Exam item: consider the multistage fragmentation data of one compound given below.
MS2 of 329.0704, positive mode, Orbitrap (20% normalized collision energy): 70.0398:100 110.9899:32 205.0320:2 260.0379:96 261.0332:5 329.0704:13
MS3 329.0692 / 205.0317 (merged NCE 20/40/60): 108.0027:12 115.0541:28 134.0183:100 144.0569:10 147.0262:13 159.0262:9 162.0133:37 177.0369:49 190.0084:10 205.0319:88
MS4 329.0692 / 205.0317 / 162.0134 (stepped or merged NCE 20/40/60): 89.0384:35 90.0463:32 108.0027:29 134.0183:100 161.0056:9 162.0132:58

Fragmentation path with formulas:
C15H13N4O3S+, minus C4H4N4O gives C11H9O2S+, minus C2H3O gives C9H6OS+
Adduct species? [M+H]+
What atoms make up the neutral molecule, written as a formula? C15H12N4O3S
Report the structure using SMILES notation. COc1cc(C=Nn2cnnc2)ccc1OC(=O)c1cccs1
